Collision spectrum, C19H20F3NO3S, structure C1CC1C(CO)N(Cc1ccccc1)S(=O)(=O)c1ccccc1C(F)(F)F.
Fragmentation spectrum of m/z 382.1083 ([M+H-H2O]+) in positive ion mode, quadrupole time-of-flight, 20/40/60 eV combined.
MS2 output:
mass/charge	relative abundance	Ion
91.0546	1000	C7H7+
115.0551	157
116.0626	140
117.0708	309
128.0633	263
129.0704	780
130.0698	843
143.0770	408
144.0847	174
145.0264	807	C7H4F3+
145.1020	935
157.1020	298
172.1128	801
208.9890	207	C7H4F3O2S+
340.0617	384	C16H13F3NO2S+
382.1086	788	C19H19F3NO2S+
